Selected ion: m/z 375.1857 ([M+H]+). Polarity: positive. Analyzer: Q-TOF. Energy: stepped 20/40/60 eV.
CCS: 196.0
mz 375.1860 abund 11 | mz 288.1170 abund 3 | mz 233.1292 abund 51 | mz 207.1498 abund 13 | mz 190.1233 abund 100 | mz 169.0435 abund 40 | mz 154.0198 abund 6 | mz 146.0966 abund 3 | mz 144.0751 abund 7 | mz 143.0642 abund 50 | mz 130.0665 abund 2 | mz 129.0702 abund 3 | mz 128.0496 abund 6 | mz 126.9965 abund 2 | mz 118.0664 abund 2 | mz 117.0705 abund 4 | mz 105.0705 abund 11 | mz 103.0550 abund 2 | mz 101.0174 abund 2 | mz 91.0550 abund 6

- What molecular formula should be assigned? C19H26N4O2S
- What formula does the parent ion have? C19H27N4O2S+
- Write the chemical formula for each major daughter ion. 233.1292 C13H17N2O2+, 207.1498 C12H19N2O+, 190.1233 C12H16NO+, 169.0435 C7H9N2OS+, 143.0642 C6H11N2S+, 128.0496 C9H6N+, 105.0705 C8H9+, 91.0550 C7H7+
- Name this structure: 1-[2-(morpholin-4-yl)-1-phenylethyl]-3-[5-(propan-2-yl)-1,3-thiazol-2-yl]urea
- Molecular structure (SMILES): CC(C)c1cnc(NC(=O)NC(CN2CCOCC2)c2ccccc2)s1
